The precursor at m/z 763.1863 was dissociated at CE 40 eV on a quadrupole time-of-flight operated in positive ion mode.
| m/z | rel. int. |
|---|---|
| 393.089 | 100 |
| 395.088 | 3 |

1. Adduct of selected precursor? [2M+Na]+
2. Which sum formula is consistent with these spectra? C19H18N2O4S
